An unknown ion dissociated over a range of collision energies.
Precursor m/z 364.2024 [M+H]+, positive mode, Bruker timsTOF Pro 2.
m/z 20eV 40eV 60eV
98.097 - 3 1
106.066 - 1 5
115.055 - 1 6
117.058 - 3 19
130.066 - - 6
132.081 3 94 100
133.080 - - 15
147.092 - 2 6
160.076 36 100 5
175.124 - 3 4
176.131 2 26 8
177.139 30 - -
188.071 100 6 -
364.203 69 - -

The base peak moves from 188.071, C11H10NO2+, at the lowest energy to 132.081, C9H10N+, at the highest.
Question: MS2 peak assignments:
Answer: 188.071 C11H10NO2+, 177.139 C11H17N2+, 176.131 C11H16N2+, 160.076 C10H10NO+, 132.081 C9H10N+, 117.058 C8H7N+
Question: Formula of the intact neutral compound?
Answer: C22H25N3O2
Question: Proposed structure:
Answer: O=C1CCc2ccccc2N1CC(=O)N1CCCCCC1c1ccncc1
